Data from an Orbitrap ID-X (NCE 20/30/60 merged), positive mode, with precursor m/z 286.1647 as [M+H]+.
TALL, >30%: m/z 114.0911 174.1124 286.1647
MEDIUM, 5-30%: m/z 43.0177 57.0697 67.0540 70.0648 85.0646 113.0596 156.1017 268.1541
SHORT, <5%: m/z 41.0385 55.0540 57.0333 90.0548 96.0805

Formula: C14H23NO5
Smiles: O=C(O)CCN(CC1CCCO1)C(=O)C1CCCOC1
